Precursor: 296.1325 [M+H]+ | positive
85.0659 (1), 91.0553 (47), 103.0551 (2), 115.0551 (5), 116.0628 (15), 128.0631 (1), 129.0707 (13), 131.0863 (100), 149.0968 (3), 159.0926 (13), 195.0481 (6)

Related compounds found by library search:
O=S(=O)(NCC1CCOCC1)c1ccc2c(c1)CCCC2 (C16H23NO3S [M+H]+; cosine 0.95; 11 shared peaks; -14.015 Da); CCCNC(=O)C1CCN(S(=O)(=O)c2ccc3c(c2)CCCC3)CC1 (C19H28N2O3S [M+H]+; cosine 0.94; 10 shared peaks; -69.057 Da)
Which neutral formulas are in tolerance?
C11H20F2N3O2P (-3.0 ppm), C15H21NO3S (+3.4 ppm), C7H17F4N5O3 (-5.2 ppm), C16H14FN5 (+6.4 ppm), C9H22N5O2PS (+6.9 ppm); 21 CHNOPSFCl formulas within 10 ppm
Deduce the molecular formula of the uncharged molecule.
C15H21NO3S
What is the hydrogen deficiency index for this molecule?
6
Substructures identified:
sulfonamide; benzene ring
Report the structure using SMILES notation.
CC1(CNS(=O)(=O)c2ccc3c(c2)CCCC3)COC1
Instrument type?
Bruker timsTOF Pro 2
Energy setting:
40 eV
CCS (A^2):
167.4
